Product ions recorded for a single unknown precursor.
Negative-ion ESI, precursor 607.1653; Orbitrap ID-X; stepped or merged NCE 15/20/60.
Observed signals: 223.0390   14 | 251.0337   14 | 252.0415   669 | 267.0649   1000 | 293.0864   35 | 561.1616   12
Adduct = [M+HCOO]-
Precursor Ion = C28H31O15-
Formula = C27H30O13
Rdbe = 13
Class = Isoflavonoid O-glycosides
Name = 4'-Methoxy-7-[6-O-D-apio-beta-D-furanosyl-beta-D-glucopyranosyloxy]isoflavone
Smiles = COc1ccc(-c2coc3cc(OC4OC(COC5OCC(O)(CO)C5O)C(O)C(O)C4O)ccc3c2=O)cc1
